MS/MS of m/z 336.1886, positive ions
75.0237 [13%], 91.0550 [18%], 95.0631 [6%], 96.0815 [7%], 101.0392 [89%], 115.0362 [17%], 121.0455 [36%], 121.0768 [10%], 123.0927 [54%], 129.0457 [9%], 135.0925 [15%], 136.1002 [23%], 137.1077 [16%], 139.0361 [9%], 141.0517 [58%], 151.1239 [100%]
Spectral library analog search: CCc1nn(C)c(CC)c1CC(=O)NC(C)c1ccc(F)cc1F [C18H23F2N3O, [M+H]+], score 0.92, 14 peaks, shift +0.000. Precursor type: [M+H]+. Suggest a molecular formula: C18H23F2N3O. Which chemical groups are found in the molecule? amide, benzene ring, pyrazole, aryl fluoride. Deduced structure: n1(C)nc(CC)c(CC(=O)NC(C)c2cccc(F)c2F)c1CC. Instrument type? Bruker timsTOF Pro 2. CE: 60 eV. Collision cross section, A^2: 181.0.
